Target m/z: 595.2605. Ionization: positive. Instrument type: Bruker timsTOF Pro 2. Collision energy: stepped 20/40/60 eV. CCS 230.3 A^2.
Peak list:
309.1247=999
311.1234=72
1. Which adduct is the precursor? [2M+Na]+
2. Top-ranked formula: C13H22N2O3S
